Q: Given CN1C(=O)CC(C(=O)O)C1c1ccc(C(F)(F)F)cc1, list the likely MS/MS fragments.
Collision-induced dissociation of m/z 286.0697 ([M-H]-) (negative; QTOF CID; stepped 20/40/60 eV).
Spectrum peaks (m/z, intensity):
- 125.0396 (0.19)
- 145.0269 (0.05) <C7H4F3->
- 145.0461 (0.39)
- 165.0524 (0.46) <C10H7F2->
- 185.0585 (1.00) <C10H8F3->
- 214.0489 (0.03) <C10H7F3NO->
- 222.0736 (0.05) <C12H10F2NO->
- 227.0566 (0.04) <C11H8F3NO->
- 242.0798 (0.10) <C12H11F3NO->
- 286.0697 (0.67) <C13H11F3NO3->
